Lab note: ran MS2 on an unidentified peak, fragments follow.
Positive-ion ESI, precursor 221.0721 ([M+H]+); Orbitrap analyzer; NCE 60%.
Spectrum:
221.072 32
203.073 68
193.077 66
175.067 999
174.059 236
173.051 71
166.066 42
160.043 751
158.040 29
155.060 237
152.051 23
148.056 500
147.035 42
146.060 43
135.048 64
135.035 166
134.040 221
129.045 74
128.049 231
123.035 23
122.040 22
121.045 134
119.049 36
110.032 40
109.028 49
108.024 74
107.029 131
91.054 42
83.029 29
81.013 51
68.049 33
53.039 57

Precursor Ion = C11H10FN2O2+
Formula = C11H9FN2O2
Rdbe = 8
Groups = carboxylic acid; benzene ring; aryl fluoride
Smiles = Cc1nc2cc(F)cc(C(=O)O)c2nc1C
